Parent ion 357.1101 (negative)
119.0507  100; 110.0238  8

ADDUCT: [M-H]-
CANDIDATE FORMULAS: C11H24ClFN6S2 (-0.7 ppm), C18H18N2O6 (+2.5 ppm), C18H27ClOS2 (-5.1 ppm), C17H21F2O4P (+7.9 ppm); 97 CHNOPSFCl formulas within 10 ppm
FORMULA: C18H18N2O6
SMILES: c1(C(C)NC(=O)c2ccc3c(n2)OCCO3)ccc(OCC(=O)O)cc1
INSTRUMENT: Bruker timsTOF Pro 2
COLLISION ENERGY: 60 eV
CCS: 178.2
